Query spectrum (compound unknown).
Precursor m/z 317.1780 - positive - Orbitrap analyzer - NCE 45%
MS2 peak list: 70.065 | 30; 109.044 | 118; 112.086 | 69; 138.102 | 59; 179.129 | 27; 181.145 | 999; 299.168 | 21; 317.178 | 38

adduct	[M+H]+
neutral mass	316.1699
precursor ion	C17H22FN4O+
fragments	181.145 C9H17N4+; 138.102 C7H12N3+; 70.065 C4H8N+
formula	C17H21FN4O
rdbe	9
groups	amide, aniline nitrogen, benzene ring, piperazine, imidazole, aryl fluoride
smiles	CCn1ccnc1N1CCN(C(=O)Cc2ccc(F)cc2)CC1
